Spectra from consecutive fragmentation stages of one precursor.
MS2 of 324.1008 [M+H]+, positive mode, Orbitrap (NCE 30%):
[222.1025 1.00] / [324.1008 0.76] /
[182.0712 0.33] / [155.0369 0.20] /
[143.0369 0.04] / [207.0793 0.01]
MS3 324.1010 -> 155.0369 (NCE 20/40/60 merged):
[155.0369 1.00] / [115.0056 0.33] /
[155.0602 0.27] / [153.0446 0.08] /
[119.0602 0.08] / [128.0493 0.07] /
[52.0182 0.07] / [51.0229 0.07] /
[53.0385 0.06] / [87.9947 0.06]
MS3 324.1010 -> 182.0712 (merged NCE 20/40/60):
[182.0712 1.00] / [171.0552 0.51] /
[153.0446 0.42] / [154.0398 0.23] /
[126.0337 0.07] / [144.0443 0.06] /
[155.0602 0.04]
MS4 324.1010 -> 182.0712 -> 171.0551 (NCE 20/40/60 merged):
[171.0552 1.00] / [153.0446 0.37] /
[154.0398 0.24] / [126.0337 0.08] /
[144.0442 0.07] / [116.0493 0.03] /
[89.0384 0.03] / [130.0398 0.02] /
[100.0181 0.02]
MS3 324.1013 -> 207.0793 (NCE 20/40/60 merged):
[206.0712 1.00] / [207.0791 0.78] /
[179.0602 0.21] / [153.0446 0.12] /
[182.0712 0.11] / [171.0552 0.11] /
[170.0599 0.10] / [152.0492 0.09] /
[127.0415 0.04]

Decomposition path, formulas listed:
C17H15ClN5+ -(C10H7N3)-> C7H8ClN2+
C17H15ClN5+ -(C6H7ClN2)-> C11H8N3+
C17H15ClN5+ -(C4H6ClN2)-> C13H9N3+
Anyone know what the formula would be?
C17H14ClN5
SMILES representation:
c1ccc2c(C#N)cc(N3CC(Cn4cc(Cl)cn4)C3)nc2c1
